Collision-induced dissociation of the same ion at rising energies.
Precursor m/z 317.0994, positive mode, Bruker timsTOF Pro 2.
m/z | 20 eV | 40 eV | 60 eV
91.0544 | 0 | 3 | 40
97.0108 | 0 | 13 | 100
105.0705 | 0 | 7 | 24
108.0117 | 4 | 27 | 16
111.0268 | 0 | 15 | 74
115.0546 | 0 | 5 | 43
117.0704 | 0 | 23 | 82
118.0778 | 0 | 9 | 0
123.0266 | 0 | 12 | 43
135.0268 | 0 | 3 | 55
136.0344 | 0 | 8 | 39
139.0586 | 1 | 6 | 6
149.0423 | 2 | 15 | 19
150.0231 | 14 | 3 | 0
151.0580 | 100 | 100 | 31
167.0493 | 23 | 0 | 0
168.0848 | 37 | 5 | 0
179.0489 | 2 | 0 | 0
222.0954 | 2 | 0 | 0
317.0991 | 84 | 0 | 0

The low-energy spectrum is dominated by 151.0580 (C9H11S+), the high-energy spectrum by 97.0108 (C5H5S+).
Ion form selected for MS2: [M+H]+
Formula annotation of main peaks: 168.0848 C9H14NS+; 151.0580 C9H11S+; 150.0231 C4H8NO3S+; 149.0423 C9H9S+; 136.0344 C8H8S+; 135.0268 C8H7S+; 123.0266 C7H7S+; 111.0268 C6H7S+
Q: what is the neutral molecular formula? C13H20N2O3S2
Proposed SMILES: CCC1c2ccsc2CCN1C(=O)CCNS(C)(=O)=O
